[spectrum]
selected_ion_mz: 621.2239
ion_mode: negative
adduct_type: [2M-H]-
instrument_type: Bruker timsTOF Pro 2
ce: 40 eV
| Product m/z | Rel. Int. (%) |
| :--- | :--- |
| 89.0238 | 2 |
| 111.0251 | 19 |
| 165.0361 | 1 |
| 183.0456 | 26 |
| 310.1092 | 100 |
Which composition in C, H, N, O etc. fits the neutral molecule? C15H18FNO5. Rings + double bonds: 7. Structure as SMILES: CC(Oc1cccc(F)c1)C(=O)N1CCOC(CC(=O)O)C1. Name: 2-{4-[2-(3-fluorophenoxy)propanoyl]morpholin-2-yl}acetic acid.
